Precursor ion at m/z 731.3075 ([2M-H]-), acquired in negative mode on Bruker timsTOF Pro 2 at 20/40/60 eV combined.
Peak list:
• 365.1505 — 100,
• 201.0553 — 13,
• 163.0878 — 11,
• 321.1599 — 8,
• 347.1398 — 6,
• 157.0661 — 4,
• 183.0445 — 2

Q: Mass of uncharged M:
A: 366.1580
Q: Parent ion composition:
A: C42H43N4O8-
Q: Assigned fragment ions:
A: 365.1505 C21H21N2O4-; 347.1398 C21H19N2O3-; 321.1599 C20H21N2O2-; 201.0553 C12H9O3-; 163.0878 C9H11N2O-; 157.0661 C11H9O-
Q: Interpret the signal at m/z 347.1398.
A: C21H19N2O3-
Q: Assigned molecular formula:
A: C21H22N2O4
Q: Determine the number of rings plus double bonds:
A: 12
Q: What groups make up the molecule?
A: carboxylic acid, amide, benzene ring
Q: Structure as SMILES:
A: CC(=O)N(C)c1cccc(NC(=O)CC2(C(=O)O)Cc3ccccc3C2)c1
